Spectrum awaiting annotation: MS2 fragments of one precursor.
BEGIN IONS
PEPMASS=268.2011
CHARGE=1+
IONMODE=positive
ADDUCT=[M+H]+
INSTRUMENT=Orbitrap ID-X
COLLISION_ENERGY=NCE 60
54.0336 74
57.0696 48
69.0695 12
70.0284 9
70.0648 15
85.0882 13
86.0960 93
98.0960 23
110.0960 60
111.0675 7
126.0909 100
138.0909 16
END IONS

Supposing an [M+H]+ ion, M works out to 268.2011 - 1.0073 = 267.1938 Da.
5 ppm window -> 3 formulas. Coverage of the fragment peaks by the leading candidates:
C9H26ClN7 0.0 ppm, 33%
C7H22FN9O +2.6 ppm, 48%
C14H25N3O2 -3.2 ppm, 100%
Fragment-based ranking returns C14H25N3O2; error = -3.2 ppm, RDBE = 4.
Going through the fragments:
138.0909 C8H12NO+, loss of C6H14N2O
126.0909 C7H12NO+, loss of C7H14N2O
110.0960 C7H12N+, loss of C7H14N2O2
98.0960 C6H12N+, loss of C8H14N2O2
86.0960 C5H12N+, loss of C9H14N2O2
57.0696 C4H9+, loss of C10H17N3O2; butyl cation
54.0336 C3H4N+, loss of C11H22N2O2
Annotation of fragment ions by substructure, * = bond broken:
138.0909 *Cc1nc(C(C)(C)C)co1
126.0909 *c1nc(C(C)(C)C)co1
98.0960 *CNC(*)(C)C(C)C
86.0960 *NC(*)(C)C(C)C
The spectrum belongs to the C14H25N3O2 compound CC(C)C(C)(NCc1nc(C(C)(C)C)co1)C(N)=O.
